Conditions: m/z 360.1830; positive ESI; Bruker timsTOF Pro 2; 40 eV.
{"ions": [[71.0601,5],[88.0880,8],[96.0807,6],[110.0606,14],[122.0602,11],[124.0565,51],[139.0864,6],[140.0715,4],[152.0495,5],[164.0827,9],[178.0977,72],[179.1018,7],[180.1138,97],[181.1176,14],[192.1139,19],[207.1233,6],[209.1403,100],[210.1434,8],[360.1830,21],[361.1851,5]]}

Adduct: [M+H]+
Formula: C18H22FN5O2
Smiles: CN(C)c1nc(O)cc(C2CCN(C(=O)CCc3cncc(F)c3)C2)n1
